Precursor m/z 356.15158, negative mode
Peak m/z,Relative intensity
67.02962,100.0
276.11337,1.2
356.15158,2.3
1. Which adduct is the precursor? [M-H]-
2. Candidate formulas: C21H19N5O (-0.3 ppm), C13H29ClN3O4P (+1.2 ppm), C9H22F2N9O2P (-3.8 ppm); 27 CHNOPSFCl formulas within 5 ppm
3. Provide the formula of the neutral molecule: C21H19N5O
4. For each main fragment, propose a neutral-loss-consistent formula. 67.02962 C3H3N2-
5. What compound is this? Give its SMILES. O=C(Nc1ccc(Cn2ccnc2)cc1)c1cccc(Cn2ccnc2)c1
6. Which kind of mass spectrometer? Orbitrap ID-X
7. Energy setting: NCE 30%
